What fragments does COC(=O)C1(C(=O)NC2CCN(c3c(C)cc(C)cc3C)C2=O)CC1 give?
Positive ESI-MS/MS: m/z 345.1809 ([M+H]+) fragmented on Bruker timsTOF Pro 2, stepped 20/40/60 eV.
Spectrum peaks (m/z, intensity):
peaks:
  95.013: 0.22  # C5H3O2+
  119.086: 0.10  # C9H11+
  127.039: 0.28  # C6H7O3+
  146.097: 0.05  # C10H12N+
  148.112: 0.08  # C10H14N+
  158.097: 0.11  # C11H12N+
  160.076: 0.22  # C10H10NO+
  202.123: 0.52  # C13H16NO+
  245.129: 0.18  # C14H17N2O2+
  313.155: 0.15  # C18H21N2O3+
  327.171: 0.14  # C19H23N2O3+
  345.182: 1.00  # C19H25N2O4+
Ion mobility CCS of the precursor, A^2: 185.3
